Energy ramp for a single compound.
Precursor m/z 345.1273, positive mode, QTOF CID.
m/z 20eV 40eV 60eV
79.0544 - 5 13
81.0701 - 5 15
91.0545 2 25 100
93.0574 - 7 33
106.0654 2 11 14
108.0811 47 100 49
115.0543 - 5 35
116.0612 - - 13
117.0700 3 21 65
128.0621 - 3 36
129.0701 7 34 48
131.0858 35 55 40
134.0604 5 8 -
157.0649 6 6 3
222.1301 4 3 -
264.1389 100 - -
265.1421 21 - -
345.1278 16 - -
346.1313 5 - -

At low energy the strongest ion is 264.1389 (C18H18NO+), but at high energy 91.0545 (C7H7+) outgrows it.
{"adduct": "[M+H]+", "fragments": "264.1389 C18H18NO+; 131.0858 C10H11+; 129.0701 C10H9+; 128.0621 C10H8+; 117.0700 C9H9+; 115.0543 C9H7+; 108.0811 C7H10N+; 106.0654 C7H8N+", "formula": "C18H20N2O3S", "smiles": "NS(=O)(=O)Cc1cccc(NC(=O)CC2CCc3ccccc32)c1"}
